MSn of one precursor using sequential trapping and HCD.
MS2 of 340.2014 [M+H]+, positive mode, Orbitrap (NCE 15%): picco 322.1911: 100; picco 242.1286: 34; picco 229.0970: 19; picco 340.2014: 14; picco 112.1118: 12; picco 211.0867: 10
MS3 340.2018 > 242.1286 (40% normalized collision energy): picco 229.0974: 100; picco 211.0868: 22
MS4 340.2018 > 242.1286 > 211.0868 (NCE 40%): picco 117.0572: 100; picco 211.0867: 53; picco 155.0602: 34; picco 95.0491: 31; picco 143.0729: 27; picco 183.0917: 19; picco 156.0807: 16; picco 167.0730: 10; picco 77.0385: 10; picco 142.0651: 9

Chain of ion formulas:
C20H26N3O2+ -(C6H10O)-> C14H16N3O+ -(CH5N)-> C13H11N2O+
Question: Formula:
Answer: C20H25N3O2
Question: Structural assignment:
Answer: CN(CC1(O)CCCC1)C(=O)c1nn(-c2ccccc2)c2c1CCC2
